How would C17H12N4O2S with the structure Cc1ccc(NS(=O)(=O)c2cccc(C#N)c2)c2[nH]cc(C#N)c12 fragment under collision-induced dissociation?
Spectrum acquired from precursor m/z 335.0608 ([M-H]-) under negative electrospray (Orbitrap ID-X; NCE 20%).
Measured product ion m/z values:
165.9968(100) = C7H4NO2S-; 335.0595(71) = C17H11N4O2S-
271.0982(61); 168.0567(7) = C10H6N3-
102.0352(3) = C7H4N-
